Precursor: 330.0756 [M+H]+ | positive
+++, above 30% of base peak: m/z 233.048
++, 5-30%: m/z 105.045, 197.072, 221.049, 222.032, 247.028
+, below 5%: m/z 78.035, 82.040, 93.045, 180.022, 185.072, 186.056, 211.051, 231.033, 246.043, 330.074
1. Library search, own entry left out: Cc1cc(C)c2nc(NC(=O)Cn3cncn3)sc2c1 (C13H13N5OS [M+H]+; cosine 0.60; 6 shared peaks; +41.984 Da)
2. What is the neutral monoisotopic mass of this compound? 329.0680
3. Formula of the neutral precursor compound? C15H12ClN5O2
4. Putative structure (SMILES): O=C(Cn1cncn1)Nc1ccnc(Oc2ccccc2Cl)c1
5. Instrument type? Bruker timsTOF Pro 2
6. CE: 40 eV
7. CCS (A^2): 175.5
